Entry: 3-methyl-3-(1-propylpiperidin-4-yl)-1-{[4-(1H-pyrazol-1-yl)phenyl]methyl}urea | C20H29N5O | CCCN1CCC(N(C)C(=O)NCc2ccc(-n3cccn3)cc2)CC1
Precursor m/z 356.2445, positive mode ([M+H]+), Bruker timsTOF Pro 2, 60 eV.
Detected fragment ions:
84.082 : 0.24 / 98.097 : 0.14 / 103.055 : 0.04 / 124.113 : 0.07 / 126.129 : 1.00 / 128.063 : 0.07 / 130.066 : 0.12 / 157.077 : 0.37
Ion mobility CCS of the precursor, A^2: 186.2
